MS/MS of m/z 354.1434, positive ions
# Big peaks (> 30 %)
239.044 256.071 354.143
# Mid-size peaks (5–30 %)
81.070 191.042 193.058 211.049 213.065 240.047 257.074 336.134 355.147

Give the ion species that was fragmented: [M+H]+
Which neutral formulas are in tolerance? C13H20N7O3P (-1.1 ppm), C17H18F3N3O2 (+2.9 ppm), C10H23F3N3O5P (+9.6 ppm); 68 CHNOPSFCl formulas within 10 ppm
Give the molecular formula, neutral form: C17H18F3N3O2
Top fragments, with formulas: 336.134 C17H17F3N3O+, 256.071 C11H9F3N3O+, 239.044 C11H6F3N2O+, 213.065 C10H8F3N2+, 81.070 C6H9+
Candidate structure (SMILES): O=C(NC1CCC(O)CC1)c1ccc(-n2ccc(C(F)(F)F)n2)cc1
Instrument: Bruker timsTOF Pro 2
CE: 20/40/60 eV combined
Collision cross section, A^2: 191.1
